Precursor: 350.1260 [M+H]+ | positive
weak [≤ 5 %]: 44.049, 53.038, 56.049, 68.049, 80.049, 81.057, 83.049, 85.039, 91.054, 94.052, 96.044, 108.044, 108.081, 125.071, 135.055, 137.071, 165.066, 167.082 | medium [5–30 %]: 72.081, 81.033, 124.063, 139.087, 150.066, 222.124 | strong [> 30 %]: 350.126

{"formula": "C17H20ClN3O3", "smiles": "Cc1nnc(C23COCC2CN(CCOc2ccc(Cl)cc2)C3)o1", "instrument": "Orbitrap ID-X", "collision_energy": "stepped or merged NCE 15/20/45/60"}
